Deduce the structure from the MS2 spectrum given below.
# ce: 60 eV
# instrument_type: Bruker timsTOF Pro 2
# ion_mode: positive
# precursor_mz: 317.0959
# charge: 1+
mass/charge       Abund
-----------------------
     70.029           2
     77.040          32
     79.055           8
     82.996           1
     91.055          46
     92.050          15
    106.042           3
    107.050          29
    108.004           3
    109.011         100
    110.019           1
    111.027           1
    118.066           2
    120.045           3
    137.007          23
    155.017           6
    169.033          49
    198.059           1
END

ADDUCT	[M+H]+
FORMULA	C16H16N2O3S
GROUPS	urea; benzene ring
SMILES	O=C(Nc1ccccc1)N1CCS(=O)(=O)c2ccccc2C1
